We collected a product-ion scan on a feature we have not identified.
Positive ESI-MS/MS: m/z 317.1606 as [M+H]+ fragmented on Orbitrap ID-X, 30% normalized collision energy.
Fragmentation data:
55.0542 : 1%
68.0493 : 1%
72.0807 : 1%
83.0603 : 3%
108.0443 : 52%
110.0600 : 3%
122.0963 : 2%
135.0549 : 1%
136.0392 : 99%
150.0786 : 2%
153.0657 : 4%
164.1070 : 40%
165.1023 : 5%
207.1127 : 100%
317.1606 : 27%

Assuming [M+H]+, what neutral mass results? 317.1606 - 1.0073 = 316.1533 Da.
With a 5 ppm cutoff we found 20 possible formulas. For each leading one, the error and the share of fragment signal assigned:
C16H20N4O3 -0.7 ppm, 100%
C10H21N8O2P +2.6 ppm, 100%
C9H17FN10O2 +4.2 ppm, 100%
C13H21FN4O4 -4.3 ppm, 100%
Tie-break: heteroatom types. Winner C16H20N4O3 (-0.7 ppm, RDBE 9); runner-up C10H21N8O2P needs more element kinds.
Fragment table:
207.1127 C11H15N2O2+, loss of C5H6N2O
165.1023 C9H13N2O+, loss of C7H8N2O2
153.0657 C7H9N2O2+, loss of C9H12N2O
136.0392 C7H6NO2+, loss of C9H15N3O
108.0443 C6H6NO+, loss of C10H15N3O2
Cleaved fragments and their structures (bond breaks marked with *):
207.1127 *C(NC(=O)c1cccc(=O)n1C)C(C)C
165.1023 *C(c1nc(C2CC2)no1)C(C)C
153.0657 *NC(=O)c1cccc(=O)n1C
136.0392 *C(=O)c1cccc(=O)n1C
Our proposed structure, CC(C)C(NC(=O)c1cccc(=O)n1C)c1nc(C2CC2)no1, matches the formula C16H20N4O3.
